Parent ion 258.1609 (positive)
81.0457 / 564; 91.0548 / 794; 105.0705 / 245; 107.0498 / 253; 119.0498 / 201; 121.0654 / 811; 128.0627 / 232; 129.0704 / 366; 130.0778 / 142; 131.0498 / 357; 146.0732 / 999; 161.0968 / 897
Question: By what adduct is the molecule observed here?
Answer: [M+H]+
Question: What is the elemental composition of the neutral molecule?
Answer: C15H19N3O
Question: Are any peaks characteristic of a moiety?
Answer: 91.0548 = benzyl/tropylium
Question: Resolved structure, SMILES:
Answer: c1cc(C2CCCN2Cc2cc[nH]n2)ccc1OC
Question: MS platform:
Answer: Bruker timsTOF Pro 2
Question: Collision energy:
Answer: 40 eV
Question: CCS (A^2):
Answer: 160.0
